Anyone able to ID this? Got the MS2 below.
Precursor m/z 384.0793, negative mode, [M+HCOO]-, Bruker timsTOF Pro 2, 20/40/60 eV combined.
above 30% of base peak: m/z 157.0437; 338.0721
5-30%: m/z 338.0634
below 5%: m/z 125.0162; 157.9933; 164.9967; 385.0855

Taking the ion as [M+HCOO]-, the neutral mass is 384.0793 - 44.9982 = 339.0811 Da.
Taking C15H18ClN3O2S from the 91 candidates at 10 ppm (+0.8 ppm error, RDBE 8).
Fragment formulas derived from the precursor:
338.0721 C15H17ClN3O2S-, loss of formic acid from the adduct (CH2O2)
157.0437 C6H9N2OS-, loss of C10H10ClNO3
125.0162 C7H6Cl-, loss of C9H13N3O4S
Structural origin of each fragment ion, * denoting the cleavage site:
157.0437 *NCc1csc(COC)n1
125.0162 *C(*)c1ccc(Cl)cc1
Taken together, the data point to COCc1nc(CNC(=O)NC(C)c2ccc(Cl)cc2)cs1 (C15H18ClN3O2S).
